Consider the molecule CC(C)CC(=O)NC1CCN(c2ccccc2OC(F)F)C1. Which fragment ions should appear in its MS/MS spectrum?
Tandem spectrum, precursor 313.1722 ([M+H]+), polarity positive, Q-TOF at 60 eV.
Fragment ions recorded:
77.039:582[C6H5+] 95.030:484[C6H4F+] 115.055:590 120.045:648 122.040:502[C7H5FN+] 124.056:429[C7H7FN+] 132.045:753 133.053:810 134.060:456[C8H8NO+] 144.081:716[C10H10N+] 152.050:413[C8H7FNO+] 160.076:636 162.092:506[C10H12NO+] 170.060:700[C11H8NO+] 172.076:999[C11H10NO+] 212.088:505[C11H12F2NO+]
